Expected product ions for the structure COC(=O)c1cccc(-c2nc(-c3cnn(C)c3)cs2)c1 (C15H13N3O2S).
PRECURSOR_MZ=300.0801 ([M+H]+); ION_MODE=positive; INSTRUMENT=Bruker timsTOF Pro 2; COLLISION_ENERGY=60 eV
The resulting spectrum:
strong (>30%): 179.0166 162.0554 121.0112 106.0528 105.0454 96.9989 95.0611
medium (5-30%): 149.0060 135.0444 [C8H7O2+] 124.0095 120.0212 120.0029 118.9959 103.0187 [C7H3O+] 77.0397 [C6H5+] 70.9959
